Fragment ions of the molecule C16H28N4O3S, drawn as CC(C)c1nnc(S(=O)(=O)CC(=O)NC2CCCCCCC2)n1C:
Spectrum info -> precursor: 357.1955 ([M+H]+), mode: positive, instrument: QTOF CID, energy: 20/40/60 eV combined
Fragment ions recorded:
357.1967;100 C16H29N4O3S+,230.0605;71,247.0870;59,204.0811;21,126.1035;17 C6H12N3+,188.0499;4,111.0797;3 C7H11O+,138.1032;3,166.0983;2
